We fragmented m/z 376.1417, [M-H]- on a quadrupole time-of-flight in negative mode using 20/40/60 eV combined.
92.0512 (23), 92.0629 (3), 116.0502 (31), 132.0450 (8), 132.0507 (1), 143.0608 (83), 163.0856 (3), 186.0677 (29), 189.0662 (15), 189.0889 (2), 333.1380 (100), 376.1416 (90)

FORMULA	C20H19N5O3
SMILES	CNC(=O)c1ccc(C)c(NC(=O)c2cc(C(N)=O)n(-c3ccccc3)n2)c1
NAME	N3-[2-methyl-5-(methylcarbamoyl)phenyl]-1-phenyl-1H-pyrazole-3,5-dicarboxamide
